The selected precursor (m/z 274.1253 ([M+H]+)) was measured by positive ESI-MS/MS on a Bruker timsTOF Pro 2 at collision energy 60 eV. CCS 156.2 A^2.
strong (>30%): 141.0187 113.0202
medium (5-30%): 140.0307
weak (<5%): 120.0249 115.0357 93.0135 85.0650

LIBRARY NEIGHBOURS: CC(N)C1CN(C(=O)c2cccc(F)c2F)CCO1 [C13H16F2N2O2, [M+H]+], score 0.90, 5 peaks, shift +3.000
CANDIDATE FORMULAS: C13H17F2NO3 (+1.4 ppm), C16H19NOS (-2.6 ppm), C8H21ClFN5S (-3.7 ppm), C16H16FNO2 (+5.6 ppm); 20 CHNOPSFCl formulas within 10 ppm
FORMULA: C13H17F2NO3
PRECURSOR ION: C13H18F2NO3+
FRAGMENTS: 140.0307 C7H4F2N+; 113.0202 C6H3F2+
SMILES: COCC(C)(CCO)NC(=O)c1ccc(F)c(F)c1
